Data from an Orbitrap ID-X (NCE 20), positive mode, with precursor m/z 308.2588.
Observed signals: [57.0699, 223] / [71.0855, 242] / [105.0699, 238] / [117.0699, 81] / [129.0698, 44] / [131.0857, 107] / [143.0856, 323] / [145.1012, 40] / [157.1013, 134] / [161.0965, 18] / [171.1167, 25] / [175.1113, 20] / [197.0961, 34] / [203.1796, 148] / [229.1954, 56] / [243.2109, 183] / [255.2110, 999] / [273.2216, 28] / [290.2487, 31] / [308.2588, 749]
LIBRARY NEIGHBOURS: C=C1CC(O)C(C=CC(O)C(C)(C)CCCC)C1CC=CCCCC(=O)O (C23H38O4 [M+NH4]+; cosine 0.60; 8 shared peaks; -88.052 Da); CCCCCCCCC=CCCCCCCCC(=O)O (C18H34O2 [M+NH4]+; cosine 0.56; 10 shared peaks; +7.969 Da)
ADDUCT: [M+H]+
NEUTRAL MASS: 307.2511
CANDIDATE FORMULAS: C12H33N7S (-0.9 ppm), C19H33NO2 (+1.3 ppm), C16H34FNO3 (-2.4 ppm); 4 CHNOPSFCl formulas within 5 ppm
FORMULA: C19H33NO2
DIAGNOSTIC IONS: 57.0699 = butyl cation
CLASS: Amines
SMILES: CCCCCCCCc1ccc(CCC(N)(CO)CO)cc1
NAME: Fingolimod
